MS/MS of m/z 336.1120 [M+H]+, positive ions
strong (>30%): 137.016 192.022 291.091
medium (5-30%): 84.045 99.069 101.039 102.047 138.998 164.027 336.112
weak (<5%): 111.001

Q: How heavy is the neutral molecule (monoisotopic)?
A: 335.1037
Q: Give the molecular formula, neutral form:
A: C16H18ClN3O3
Q: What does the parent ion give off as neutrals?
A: CH3NO (formamide (or NH3 + CO)) to 291.091
Q: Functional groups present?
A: amide; tertiary amine; benzene ring; morpholine; aryl chloride
Q: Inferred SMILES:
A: CC1OCCN(Cc2coc(-c3cccc(Cl)c3)n2)C1C(N)=O
Q: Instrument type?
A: Bruker timsTOF Pro 2
Q: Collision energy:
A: stepped 20/40/60 eV
Q: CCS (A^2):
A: 178.2
